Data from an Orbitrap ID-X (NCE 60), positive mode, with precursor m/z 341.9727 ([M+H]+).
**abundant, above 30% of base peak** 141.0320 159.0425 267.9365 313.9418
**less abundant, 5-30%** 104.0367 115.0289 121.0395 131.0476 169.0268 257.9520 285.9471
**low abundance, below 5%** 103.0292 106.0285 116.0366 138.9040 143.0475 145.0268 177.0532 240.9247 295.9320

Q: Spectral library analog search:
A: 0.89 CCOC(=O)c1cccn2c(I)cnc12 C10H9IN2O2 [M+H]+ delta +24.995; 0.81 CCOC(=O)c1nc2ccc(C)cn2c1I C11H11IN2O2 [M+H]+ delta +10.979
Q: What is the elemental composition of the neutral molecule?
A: C11H8IN3O2
Q: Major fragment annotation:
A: 313.9418 C9H5IN3O2+; 295.9320 C9H3IN3O+; 285.9471 C8H5IN3O+; 267.9365 C8H3IN3+; 169.0268 C9H3N3O+; 159.0425 C8H5N3O+; 141.0320 C8H3N3+
Q: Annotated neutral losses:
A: C2H4 (ethylene) to 313.9418; C2H6O (ethanol) to 295.9320
Q: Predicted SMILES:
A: CCOC(=O)c1nc2c(C#N)cccn2c1I
